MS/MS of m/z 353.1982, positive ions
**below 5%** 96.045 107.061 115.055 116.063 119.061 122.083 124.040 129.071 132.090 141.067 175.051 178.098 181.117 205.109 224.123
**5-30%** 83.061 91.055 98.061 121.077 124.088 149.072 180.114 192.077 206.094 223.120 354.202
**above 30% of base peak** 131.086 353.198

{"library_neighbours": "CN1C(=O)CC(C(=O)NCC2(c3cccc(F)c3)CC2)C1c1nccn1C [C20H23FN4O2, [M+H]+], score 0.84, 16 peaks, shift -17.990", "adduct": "[M+H]+", "candidate_formulas": "C20H24N4O2 (+2.8 ppm), C12H25F5N4O2 (+3.3 ppm), C12H29ClN8S (-4.3 ppm), C17H34ClO3P (-7.1 ppm), C17H30F2O3S (+7.2 ppm); 39 CHNOPSFCl formulas within 10 ppm", "formula": "C20H24N4O2", "fragments": "223.120 C10H15N4O2+; 180.114 C9H14N3O+; 149.072 C8H9N2O+; 131.086 C10H11+; 121.077 C7H9N2+; 98.061 C5H8NO+; 91.055 C7H7+; 83.061 C4H7N2+", "diagnostic_ions": "91.055 = benzyl/tropylium", "smiles": "CN1C(=O)CC(C(=O)NC2(C)Cc3ccccc3C2)C1c1nccn1C", "instrument": "Bruker timsTOF Pro 2", "collision_energy": "stepped 20/40/60 eV", "ccs": "190.0"}
